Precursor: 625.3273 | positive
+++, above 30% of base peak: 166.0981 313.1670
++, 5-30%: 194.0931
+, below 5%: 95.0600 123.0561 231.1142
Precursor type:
[2M+H]+
Uncharged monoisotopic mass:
312.1586
What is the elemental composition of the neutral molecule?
C17H20N4O2
Precursor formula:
C34H41N8O4+
Write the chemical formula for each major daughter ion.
313.1670 C17H21N4O2+; 194.0931 C9H12N3O2+; 166.0981 C8H12N3O+
Anyone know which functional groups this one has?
amide; benzene ring; imidazole
Which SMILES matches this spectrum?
Cc1nccn1CC(=O)NC(C)C(=O)N1CCc2ccccc21
Instrument:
Bruker timsTOF Pro 2
CE:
stepped 20/40/60 eV
CCS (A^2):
231.5
